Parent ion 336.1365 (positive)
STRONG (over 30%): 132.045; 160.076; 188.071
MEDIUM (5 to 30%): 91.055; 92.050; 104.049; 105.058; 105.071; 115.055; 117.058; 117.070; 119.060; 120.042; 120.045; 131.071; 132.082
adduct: [M+H]+
formula: C19H17N3O3
fragments: 188.071 C11H10NO2+; 160.076 C10H10NO+; 132.045 C8H6NO+; 120.045 C7H6NO+; 104.049 C7H6N+
smiles: N1(C(=O)c2ccc(N3CCCC3=O)cc2)CC(=O)Nc2ccccc21
instrument: Bruker timsTOF Pro 2
collision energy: 60 eV
ccs: 183.6
